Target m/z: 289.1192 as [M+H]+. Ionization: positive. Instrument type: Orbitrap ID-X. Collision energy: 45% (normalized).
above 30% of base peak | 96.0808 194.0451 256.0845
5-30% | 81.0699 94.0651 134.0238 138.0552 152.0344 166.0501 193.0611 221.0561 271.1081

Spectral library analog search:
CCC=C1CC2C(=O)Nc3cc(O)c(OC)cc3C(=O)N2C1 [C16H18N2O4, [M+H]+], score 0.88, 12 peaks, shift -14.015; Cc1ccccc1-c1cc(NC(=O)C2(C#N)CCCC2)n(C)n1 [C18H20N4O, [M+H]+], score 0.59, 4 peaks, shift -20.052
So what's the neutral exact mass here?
288.1110
Which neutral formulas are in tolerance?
C15H22ClFS (+1.5 ppm), C7H18ClFN6O3 (+2.2 ppm), C15H16N2O4 (+3.2 ppm); 18 CHNOPSFCl formulas within 5 ppm
What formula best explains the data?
C15H16N2O4
Write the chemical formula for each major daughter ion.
256.0845 C14H12N2O3+; 221.0561 C10H9N2O4+; 194.0451 C9H8NO4+; 166.0501 C8H8NO3+; 138.0552 C7H8NO2+; 134.0238 C7H4NO2+; 96.0808 C6H10N+; 94.0651 C6H8N+
Structural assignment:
CC=C1CC2C(=O)Nc3cc(O)c(OC)cc3C(=O)N2C1
State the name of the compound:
Oxotomaymycin
